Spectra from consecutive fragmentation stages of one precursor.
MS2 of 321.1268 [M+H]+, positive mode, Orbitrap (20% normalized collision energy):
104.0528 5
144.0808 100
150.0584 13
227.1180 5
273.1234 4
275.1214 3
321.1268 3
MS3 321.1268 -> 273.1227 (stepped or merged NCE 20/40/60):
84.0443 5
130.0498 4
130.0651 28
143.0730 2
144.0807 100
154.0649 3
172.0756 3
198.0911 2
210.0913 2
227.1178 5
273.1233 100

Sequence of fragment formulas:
C16H21N2O3S+ -(CH4S)-> C15H17N2O3+
- Determine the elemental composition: C16H20N2O3S
- Likely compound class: Organic acids and derivatives / Carboxylic acids and derivatives
- Structure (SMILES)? CSCCC(NC(=O)Cc1c(C)[nH]c2ccccc12)C(=O)O
